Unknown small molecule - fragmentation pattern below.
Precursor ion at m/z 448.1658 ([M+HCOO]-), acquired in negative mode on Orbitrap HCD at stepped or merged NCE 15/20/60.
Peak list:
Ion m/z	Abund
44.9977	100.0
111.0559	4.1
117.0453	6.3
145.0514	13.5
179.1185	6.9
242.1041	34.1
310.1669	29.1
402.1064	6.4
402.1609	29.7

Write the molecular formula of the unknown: C19H25N5O3S. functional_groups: amide; benzene ring. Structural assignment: CC(C(=O)N1CCS(=O)(=O)C2(CCCCC2)C1)n1nnc(-c2ccccc2)n1.
